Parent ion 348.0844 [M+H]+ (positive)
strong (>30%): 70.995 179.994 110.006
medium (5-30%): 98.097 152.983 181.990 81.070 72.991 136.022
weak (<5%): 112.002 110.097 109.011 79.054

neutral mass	347.0762
formula	C16H17N3O2S2
fragments	179.994 C8H6NS2+; 110.097 C7H12N+; 98.097 C6H12N+; 81.070 C6H9+
smiles	O=C1NC2(CCCCC2)C(=O)N1Cc1csc(-c2ccsc2)n1
instrument	Bruker timsTOF Pro 2
collision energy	60 eV
ccs	180.8
